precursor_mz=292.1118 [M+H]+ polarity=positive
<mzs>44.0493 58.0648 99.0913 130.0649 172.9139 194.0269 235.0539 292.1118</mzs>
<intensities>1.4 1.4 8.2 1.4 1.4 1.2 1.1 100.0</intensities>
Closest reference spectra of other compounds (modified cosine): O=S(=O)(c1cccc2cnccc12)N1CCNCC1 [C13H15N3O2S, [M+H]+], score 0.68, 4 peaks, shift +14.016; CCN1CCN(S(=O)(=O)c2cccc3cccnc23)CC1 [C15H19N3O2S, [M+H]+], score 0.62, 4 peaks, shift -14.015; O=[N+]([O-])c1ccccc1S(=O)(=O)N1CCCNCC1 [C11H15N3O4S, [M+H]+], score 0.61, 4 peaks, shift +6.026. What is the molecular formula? C14H17N3O2S. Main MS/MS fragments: 99.0913 C5H11N2+. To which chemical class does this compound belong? Organoheterocyclic compounds > Isoquinolines and derivatives. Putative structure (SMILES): O=S(=O)(c1cccc2cnccc12)N1CCCNCC1. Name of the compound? Fasudil. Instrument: Orbitrap ID-X. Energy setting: NCE 20%.
